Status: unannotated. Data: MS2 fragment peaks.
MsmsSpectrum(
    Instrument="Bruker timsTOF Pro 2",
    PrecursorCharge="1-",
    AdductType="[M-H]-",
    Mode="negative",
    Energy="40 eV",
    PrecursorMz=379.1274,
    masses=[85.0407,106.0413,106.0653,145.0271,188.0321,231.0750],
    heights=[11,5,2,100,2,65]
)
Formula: C19H19F3N2O3
Smiles: FC(F)(F)c1ccc(C(=O)NCCNC(=O)Cc2ccc(OC)cc2)cc1
Name: 2-(4-methoxyphenyl)-N-(2-{[4-(trifluoromethyl)phenyl]formamido}ethyl)acetamide
